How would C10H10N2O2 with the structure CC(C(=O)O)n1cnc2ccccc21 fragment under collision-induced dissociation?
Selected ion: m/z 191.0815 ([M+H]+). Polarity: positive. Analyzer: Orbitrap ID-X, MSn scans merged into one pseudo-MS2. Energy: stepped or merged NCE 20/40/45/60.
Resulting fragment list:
119.0603 ... 999 (C7H7N2+); 65.0385 ... 560; 191.0814 ... 323 (C10H11N2O2+); 92.0494 ... 322; 145.0759 ... 139 (C9H9N2+); 131.0603 ... 60 (C8H7N2+); 118.0526 ... 53 (C7H6N2+); 91.0417 ... 30
